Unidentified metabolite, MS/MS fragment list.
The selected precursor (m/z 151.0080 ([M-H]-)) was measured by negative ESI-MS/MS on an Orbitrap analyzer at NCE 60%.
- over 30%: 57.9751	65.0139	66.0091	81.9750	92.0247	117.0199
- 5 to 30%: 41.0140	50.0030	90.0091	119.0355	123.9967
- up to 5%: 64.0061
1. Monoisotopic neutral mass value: 152.0157
2. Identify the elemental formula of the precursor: C5H3N4S-
3. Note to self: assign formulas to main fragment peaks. 119.0355 C5H3N4-, 117.0199 C5HN4-
4. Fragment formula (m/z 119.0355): C5H3N4-
5. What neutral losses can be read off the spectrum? H2S (hydrogen sulfide) to 117.0199
6. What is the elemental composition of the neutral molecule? C5H4N4S
7. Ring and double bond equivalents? 6
8. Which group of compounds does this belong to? Organoheterocyclic compounds > Imidazopyrimidines > Purines and purine derivatives
9. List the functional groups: imidazole, pyrimidine
10. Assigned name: mercaptopurine
11. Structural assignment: Sc1ncnc2nc[nH]c12
